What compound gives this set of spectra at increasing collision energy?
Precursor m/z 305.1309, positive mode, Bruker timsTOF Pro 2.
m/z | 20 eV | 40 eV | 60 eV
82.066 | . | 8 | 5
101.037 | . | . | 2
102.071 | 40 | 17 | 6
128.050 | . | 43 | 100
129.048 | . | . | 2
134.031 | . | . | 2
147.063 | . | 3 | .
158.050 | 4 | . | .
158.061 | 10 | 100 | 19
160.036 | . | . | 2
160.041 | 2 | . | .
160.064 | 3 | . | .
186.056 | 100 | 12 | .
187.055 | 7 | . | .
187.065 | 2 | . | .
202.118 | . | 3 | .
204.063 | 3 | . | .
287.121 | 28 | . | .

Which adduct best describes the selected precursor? [M+H]+. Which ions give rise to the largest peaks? 128.050 C9H6N+, 102.071 C5H9FN+. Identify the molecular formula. C16H17FN2O3. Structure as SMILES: O=C(Cn1ccc2ccccc2c1=O)N1CC(F)CC1CO. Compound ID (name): 2-{2-[(2S,4S)-4-fluoro-2-(hydroxymethyl)pyrrolidin-1-yl]-2-oxoethyl}-1,2-dihydroisoquinolin-1-one.
